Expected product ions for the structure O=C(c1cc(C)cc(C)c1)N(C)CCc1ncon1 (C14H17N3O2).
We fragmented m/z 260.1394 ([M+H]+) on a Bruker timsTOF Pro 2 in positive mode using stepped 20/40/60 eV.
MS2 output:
77.0385,216 C6H5+ | 79.0541,162 | 103.0545,139 C8H7+ | 105.0702,526 C8H9+ | 133.0653,999 C9H9O+
